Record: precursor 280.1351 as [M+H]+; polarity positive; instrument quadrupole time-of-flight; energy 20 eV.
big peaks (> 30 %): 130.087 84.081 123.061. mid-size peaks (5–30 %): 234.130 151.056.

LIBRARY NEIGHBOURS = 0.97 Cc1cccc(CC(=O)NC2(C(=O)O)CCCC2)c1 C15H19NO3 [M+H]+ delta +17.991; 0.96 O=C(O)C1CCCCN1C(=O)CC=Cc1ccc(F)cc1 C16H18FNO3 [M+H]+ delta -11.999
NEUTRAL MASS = 279.1271
FORMULA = C15H18FNO3
FRAGMENTS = 130.087 C6H12NO2+, 123.061 C8H8F+, 84.081 C5H10N+
NAME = 1-[3-(2-fluorophenyl)propanamido]cyclopentane-1-carboxylic acid
SMILES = O=C(CCc1ccccc1F)NC1(C(=O)O)CCCC1
